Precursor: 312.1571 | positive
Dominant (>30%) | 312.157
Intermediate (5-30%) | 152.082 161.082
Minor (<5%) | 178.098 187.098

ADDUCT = [M+H]+
CANDIDATE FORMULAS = C17H20F3NO (+0.4 ppm), C15H17N7O (+1.2 ppm), C7H18F5N7O (+1.7 ppm), C11H22FN3O6 (+1.8 ppm), C13H22N5O2P (-4.1 ppm); 16 CHNOPSFCl formulas within 5 ppm
FORMULA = C15H17N7O
FRAGMENTS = 161.082 C8H9N4+, 152.082 C7H10N3O+
SMILES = COc1cc(N2CCN(c3ccn4nccc4n3)CC2)ncn1
NAME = 4-methoxy-6-(4-{pyrazolo[1,5-a]pyrimidin-5-yl}piperazin-1-yl)pyrimidine
INSTRUMENT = Orbitrap ID-X
COLLISION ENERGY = NCE 20
